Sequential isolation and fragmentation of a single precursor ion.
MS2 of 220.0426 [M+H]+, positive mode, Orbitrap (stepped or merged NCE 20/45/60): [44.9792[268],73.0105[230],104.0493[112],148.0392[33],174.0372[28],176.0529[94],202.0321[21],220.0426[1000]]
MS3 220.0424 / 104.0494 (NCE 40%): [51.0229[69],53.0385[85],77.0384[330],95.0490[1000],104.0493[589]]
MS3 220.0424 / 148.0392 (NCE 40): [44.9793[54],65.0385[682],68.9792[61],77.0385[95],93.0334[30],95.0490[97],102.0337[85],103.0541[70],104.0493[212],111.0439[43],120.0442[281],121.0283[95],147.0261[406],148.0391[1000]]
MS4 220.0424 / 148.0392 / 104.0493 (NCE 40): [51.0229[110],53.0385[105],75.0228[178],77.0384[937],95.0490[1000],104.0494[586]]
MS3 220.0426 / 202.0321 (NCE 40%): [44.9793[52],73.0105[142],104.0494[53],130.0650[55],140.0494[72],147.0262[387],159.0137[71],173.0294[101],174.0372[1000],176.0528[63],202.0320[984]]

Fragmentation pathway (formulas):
C11H10NO2S+, minus H2O gives C11H8NOS+
Formula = C11H9NO2S
Smiles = OC(=O)c1ccc(-c2nc(C)cs2)cc1
